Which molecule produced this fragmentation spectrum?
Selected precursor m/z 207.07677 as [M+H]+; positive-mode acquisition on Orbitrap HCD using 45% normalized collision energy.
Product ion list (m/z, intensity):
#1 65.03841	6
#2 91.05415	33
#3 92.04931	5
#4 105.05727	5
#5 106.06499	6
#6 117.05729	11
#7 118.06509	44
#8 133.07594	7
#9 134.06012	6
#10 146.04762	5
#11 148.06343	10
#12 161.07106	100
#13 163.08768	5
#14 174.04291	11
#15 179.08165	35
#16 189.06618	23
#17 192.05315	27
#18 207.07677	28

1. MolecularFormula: C10H10N2O3
2. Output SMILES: O=C(O)c1cccc(N2CCNC2=O)c1
